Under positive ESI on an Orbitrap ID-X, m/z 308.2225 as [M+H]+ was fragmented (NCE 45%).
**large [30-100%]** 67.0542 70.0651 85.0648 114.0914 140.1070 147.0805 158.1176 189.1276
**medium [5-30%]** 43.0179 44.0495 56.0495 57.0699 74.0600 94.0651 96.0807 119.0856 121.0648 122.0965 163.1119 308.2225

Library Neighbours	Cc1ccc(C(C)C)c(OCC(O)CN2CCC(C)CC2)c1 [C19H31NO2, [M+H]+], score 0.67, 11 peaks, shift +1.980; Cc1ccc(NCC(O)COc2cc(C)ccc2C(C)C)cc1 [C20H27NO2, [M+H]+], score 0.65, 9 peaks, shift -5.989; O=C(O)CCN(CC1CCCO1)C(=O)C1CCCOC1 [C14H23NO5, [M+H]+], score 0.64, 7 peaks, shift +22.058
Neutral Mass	307.2147
Formula	C18H29NO3
Smiles	Cc1ccc(C(C)C)c(OCC(O)CNCC2CCCO2)c1
